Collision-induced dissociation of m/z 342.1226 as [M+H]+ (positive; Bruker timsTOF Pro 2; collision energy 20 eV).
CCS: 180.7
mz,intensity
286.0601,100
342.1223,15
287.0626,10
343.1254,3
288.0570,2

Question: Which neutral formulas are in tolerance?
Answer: C15H20ClN3O4 (+3.2 ppm), C15H21Cl2N5 (-6.1 ppm), C14H23ClF2NO2P (+8.9 ppm); 64 CHNOPSFCl formulas within 10 ppm
Question: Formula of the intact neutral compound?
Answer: C15H20ClN3O4
Question: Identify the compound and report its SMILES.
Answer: CC(C)(C)OC(=O)C12COCC1CN(c1cn[nH]c(=O)c1Cl)C2
